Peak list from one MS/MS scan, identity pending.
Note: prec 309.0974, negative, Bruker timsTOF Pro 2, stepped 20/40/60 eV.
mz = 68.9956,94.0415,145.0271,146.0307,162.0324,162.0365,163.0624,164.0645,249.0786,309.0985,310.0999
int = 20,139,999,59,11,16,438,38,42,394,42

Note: [M-H]- assumed; M = 309.0974 + 1.0073 = 310.1047 Da.
Elemental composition C14H13F3N4O (+1.7 ppm, RDBE 9), picked from 49 formulas within 10 ppm.
Key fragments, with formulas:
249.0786 C14H9N4O-, loss of F3H3
163.0624 C7H7N4O-, loss of C7H5F3
145.0271 C7H4F3-, loss of C7H8N4O
94.0415 C4H4N3-, loss of C10H8F3NO
For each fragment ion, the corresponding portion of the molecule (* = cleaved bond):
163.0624 *C(=O)NCCNc1cnccn1
145.0271 *c1ccccc1C(F)(F)F
94.0415 *Nc1cnccn1
Record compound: N-{2-[(pyrazin-2-yl)amino]ethyl}-2-(trifluoromethyl)benzamide [C14H13F3N4O] O=C(NCCNc1cnccn1)c1ccccc1C(F)(F)F
